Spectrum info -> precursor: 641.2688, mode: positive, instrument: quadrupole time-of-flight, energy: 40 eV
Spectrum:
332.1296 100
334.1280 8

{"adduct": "[2M+Na]+", "formula": "C16H23NO3S", "fragments": "332.1296 C16H23NNaO3S+"}
